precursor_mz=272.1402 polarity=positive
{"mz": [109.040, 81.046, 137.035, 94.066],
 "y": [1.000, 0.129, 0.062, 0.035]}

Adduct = [M+H]+
Neutral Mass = 271.1321
Formula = C15H17N3O2
Fragments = 137.035 C6H5N2O2+, 109.040 C5H5N2O+, 81.046 C4H5N2+
Smiles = CC(C)N(C(=O)Cn1ncccc1=O)c1ccccc1
Name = 2-(6-oxo-1,6-dihydropyridazin-1-yl)-N-phenyl-N-(propan-2-yl)acetamide
Instrument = Bruker timsTOF Pro 2
Collision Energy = 40 eV
Ccs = 159.1
